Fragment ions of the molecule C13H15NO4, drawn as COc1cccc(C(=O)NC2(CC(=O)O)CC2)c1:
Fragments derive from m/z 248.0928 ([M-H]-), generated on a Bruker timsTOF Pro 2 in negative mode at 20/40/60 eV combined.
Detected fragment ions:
s (over 30%): 149.0608 204.1028 [C12H14NO2-]
m (5 to 30%): 92.0266 [C6H4O-] 107.0499 [C7H7O-] 119.0497 [C8H7O-] 159.0325 [C9H5NO2-] 160.0404 [C9H6NO2-] 163.0763 188.0715 [C11H10NO2-] 248.0926 [C13H14NO4-]
w (up to 5%): 150.0578 [C8H8NO2-] 174.0562 [C10H8NO2-] 175.0637 [C10H9NO2-]
